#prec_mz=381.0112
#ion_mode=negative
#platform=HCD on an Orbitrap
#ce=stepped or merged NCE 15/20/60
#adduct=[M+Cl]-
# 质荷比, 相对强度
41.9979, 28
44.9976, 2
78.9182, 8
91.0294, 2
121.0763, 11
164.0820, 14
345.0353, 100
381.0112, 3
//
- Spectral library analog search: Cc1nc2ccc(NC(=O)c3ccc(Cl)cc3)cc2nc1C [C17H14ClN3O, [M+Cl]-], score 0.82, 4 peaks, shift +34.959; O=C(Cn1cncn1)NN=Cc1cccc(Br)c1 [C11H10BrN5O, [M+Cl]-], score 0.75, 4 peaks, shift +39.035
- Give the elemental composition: C15H15BrN4O
- Give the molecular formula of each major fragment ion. 345.0353 C15H14BrN4O-, 164.0820 C8H10N3O-, 121.0763 C7H9N2-, 78.9182 Br-, 41.9979 CNO-
- Are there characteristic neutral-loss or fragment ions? 78.9182 = bromide; 41.9979 = cyanate
- What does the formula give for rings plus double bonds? 10
- Please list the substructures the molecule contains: amide; benzene ring; pyrazole; aryl bromide
- Structure, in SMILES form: O=C(NN=Cc1ccc(Br)cc1)c1n[nH]c2c1CCCC2
